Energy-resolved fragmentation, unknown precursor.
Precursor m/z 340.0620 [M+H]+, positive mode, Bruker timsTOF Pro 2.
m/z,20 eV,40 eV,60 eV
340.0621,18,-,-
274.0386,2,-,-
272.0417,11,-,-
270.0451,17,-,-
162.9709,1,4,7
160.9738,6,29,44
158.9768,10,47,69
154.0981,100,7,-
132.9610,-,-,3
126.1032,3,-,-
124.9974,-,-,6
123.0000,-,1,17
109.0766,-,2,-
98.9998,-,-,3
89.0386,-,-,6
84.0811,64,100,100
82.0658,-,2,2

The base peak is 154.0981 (C7H12N3O+) when the collision energy is low and 84.0811 (C5H10N+) when it is high.
fragments: 270.0451 C13H14Cl2NO+; 158.9768 C7H5Cl2+; 154.0981 C7H12N3O+; 123.0000 C7H4Cl+; 84.0811 C5H10N+
formula: C15H15Cl2N3O2
smiles: O=C(Cc1cccc(Cl)c1Cl)N1CCCCC1c1ncon1
